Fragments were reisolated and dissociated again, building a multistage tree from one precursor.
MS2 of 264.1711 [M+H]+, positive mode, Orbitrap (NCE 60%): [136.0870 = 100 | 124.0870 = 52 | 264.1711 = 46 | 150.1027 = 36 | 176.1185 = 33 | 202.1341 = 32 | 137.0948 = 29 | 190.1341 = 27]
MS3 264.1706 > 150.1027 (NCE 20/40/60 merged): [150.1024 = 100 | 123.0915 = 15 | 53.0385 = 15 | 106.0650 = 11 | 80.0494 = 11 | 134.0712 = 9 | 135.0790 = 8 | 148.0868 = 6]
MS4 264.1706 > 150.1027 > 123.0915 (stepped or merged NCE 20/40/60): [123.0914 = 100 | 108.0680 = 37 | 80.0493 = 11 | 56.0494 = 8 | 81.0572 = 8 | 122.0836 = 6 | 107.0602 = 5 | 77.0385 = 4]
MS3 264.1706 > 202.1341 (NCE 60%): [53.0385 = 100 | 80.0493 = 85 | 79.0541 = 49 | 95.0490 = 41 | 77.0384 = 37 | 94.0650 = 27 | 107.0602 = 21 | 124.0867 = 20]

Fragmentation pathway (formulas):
C14H22N3O2+ -(C6H10O2)-> C8H12N3+ -(CHN)-> C7H11N2+
C14H22N3O2+ -(C2H6O2)-> C12H16N3+
Provide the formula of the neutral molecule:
C14H21N3O2
Suggested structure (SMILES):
CCc1cc(N2CCCC(CCC(=O)O)C2)ncn1
